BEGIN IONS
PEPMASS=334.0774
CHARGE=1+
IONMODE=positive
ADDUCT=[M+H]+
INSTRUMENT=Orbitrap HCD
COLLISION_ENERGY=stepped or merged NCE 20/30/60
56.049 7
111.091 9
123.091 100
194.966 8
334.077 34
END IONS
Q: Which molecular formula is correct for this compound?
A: C16H16ClN3OS
Q: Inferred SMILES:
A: Cc1nn(C)c(C)c1CNC(=O)c1sc2ccccc2c1Cl
